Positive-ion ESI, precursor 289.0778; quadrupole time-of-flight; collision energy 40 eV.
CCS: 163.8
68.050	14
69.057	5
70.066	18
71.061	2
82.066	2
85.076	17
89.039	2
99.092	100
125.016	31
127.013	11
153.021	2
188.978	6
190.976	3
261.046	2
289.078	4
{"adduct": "[M+H]+", "formula": "C12H17ClN2O2S", "diagnostic_ions": "125.016 = chlorobenzyl", "smiles": "Cc1cc(Cl)ccc1S(=O)(=O)N1CCCNCC1", "name": "1-(4-chloro-2-methylbenzenesulfonyl)-1,4-diazepane"}
